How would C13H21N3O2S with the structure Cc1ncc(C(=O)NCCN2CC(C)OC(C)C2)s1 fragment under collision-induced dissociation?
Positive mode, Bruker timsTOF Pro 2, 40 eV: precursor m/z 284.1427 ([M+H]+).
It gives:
S above 30% of base peak: 98.006 126.001 169.044
M 5-30%: 171.041
W below 5%: 98.097 142.123
Ion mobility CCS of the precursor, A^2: 168.1
